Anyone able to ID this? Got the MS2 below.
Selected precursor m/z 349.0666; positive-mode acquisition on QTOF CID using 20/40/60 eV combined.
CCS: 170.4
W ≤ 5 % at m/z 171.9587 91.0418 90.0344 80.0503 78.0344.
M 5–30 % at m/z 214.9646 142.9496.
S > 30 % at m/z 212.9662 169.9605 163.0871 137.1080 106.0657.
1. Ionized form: [M+H]+
2. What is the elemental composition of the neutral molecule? C15H17BrN4O
3. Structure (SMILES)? Cc1nc(NC(=O)N(C)C(C)c2ccccn2)ccc1Br
